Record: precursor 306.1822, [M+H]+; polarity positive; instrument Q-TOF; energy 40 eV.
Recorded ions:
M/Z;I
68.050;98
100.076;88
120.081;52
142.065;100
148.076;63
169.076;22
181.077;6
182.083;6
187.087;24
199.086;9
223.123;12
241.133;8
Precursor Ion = C16H24N3O3+
Fragments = 223.123 C15H15N2+, 187.087 C11H11N2O+, 169.076 C11H9N2+, 148.076 C9H10NO+, 142.065 C10H8N+, 120.081 C8H10N+, 100.076 C5H10NO+, 68.050 C4H6N+
Formula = C16H23N3O3
Rdbe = 7
Groups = amide, methoxy, secondary amine, benzene ring, pyrrolidine
Smiles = CNC(=O)c1ccc(CN(C)C(=O)C2CC(OC)CN2)cc1
